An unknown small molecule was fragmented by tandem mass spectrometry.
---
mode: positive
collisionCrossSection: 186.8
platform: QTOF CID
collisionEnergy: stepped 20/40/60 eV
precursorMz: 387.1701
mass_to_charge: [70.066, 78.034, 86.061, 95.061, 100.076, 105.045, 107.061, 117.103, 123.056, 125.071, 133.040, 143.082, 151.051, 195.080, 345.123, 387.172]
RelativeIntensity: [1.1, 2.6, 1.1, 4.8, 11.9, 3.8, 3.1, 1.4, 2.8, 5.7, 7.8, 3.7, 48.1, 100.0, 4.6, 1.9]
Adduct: [M+H]+
Formula: C16H26N4O5S
Smiles: C1CN(C(=O)Nc2cc(C)cnc2OC(C)C)C(CNS(C)(=O)=O)CO1
Name: 3-(methanesulfonamidomethyl)-N-[5-methyl-2-(propan-2-yloxy)pyridin-3-yl]morpholine-4-carboxamide
